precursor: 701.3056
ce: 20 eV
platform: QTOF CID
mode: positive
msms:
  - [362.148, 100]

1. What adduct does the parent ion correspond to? [2M+Na]+
2. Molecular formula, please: C19H21N3O3
3. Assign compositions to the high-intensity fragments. 362.148 C19H21N3NaO3+
